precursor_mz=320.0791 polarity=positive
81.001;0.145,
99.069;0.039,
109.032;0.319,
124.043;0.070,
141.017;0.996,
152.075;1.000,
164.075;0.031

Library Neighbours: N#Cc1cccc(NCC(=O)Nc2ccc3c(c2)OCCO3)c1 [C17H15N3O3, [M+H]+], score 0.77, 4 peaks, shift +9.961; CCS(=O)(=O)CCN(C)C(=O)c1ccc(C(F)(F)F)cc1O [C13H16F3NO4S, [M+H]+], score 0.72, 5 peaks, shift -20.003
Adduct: [M+H]+
Candidate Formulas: C11H18ClF3NO2P (+0.8 ppm), C13H18FNO3S2 (+1.9 ppm), C10H11F2N5O5 (-3.1 ppm), C16H9N5O3 (+4.0 ppm), C7H19FN5O2PS2 (+5.1 ppm); 65 CHNOPSFCl formulas within 10 ppm
Formula: C13H18FNO3S2
Fragments: 152.075 C5H14NO2S+; 141.017 C7H6FS+; 124.043 C3H10NO2S+; 109.032 C3H9O2S+; 81.001 CH5O2S+
Groups: amide, sulfone, thioether, benzene ring, aryl fluoride
Smiles: CCS(=O)(=O)CCN(C)C(=O)CSc1ccc(F)cc1
Instrument: Bruker timsTOF Pro 2
Collision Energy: 40 eV
Ccs: 165.9
